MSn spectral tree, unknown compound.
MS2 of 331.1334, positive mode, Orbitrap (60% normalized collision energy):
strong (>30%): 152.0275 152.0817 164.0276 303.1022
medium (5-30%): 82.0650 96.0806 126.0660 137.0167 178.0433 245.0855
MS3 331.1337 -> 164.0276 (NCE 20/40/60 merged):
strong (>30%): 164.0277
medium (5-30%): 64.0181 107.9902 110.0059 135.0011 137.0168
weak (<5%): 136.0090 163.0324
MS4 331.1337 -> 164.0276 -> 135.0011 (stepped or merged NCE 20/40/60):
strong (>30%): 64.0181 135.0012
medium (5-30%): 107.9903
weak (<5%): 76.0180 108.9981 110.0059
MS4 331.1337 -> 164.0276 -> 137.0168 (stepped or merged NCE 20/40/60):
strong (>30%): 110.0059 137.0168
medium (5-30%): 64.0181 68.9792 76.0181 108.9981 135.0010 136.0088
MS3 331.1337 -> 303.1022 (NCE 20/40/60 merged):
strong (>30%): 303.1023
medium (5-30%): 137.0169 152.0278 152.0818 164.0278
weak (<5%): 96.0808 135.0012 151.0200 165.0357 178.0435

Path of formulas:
C15H19N6OS+ -(C8H13N3O)-> C7H6N3S+ -(CH3N)-> C6H3N2S+
C15H19N6OS+ -(C8H13N3O)-> C7H6N3S+ -(CHN)-> C6H5N2S+
C15H19N6OS+ -(C2H4)-> C13H15N6OS+
Adduct: [M+H]+
Formula: C15H18N6OS
Smiles: CCn1c(C2CCN(c3ncnc4ccsc34)CC2)n[nH]c1=O
